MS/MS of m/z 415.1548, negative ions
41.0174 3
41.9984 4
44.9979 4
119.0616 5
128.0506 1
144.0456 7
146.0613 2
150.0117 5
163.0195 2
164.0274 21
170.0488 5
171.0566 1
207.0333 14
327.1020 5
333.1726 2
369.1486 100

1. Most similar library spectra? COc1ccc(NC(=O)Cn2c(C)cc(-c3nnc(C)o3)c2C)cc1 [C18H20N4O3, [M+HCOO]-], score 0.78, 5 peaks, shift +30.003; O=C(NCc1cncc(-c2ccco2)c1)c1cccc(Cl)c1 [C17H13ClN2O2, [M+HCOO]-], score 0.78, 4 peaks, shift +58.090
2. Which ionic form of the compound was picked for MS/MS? [M+HCOO]-
3. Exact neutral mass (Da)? 370.1560
4. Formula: C20H23ClN4O
5. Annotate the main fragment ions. 369.1486 C20H22ClN4O-, 327.1020 C17H16ClN4O-, 207.0333 C10H8ClN2O-, 164.0274 C9H7ClN-, 150.0117 C8H5ClN-, 119.0616 C7H7N2-, 41.9984 CNO-
6. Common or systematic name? 2-(4-chloro-1H-indol-3-yl)-N-[2-(propan-2-yl)-4,5,6,7-tetrahydro-2H-indazol-7-yl]acetamide
7. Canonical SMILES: CC(C)n1cc2c(n1)C(NC(=O)Cc1c[nH]c3cccc(Cl)c13)CCC2
8. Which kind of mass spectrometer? Orbitrap ID-X, MSn scans merged into one pseudo-MS2
9. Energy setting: stepped or merged NCE 15/20/40/60
